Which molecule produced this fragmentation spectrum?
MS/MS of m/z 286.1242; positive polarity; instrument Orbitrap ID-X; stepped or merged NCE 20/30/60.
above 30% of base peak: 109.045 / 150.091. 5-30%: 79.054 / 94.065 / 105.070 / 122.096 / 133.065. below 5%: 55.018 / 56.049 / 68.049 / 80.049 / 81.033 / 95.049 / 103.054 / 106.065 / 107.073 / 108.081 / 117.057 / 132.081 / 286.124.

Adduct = [M+H-H2O]+
Formula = C17H18FNO3
Smiles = O=C(Cc1ccc(F)cc1)NCC(O)(c1ccco1)C1CC1
